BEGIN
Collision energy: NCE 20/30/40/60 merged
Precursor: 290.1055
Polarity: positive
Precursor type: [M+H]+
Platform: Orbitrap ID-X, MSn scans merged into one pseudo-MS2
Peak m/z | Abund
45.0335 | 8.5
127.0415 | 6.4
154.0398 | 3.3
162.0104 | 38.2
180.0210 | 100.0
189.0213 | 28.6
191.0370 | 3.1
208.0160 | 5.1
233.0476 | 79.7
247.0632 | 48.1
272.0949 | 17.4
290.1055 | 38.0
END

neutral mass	289.0982
formula	C15H16ClN3O
fragments	272.0949 C15H15ClN3+, 247.0632 C13H12ClN2O+, 233.0476 C12H10ClN2O+, 189.0213 C10H6ClN2+, 162.0104 C9H5ClN+
smiles	CN1CCN(C(=O)c2cc(Cl)c3ccccc3n2)CC1
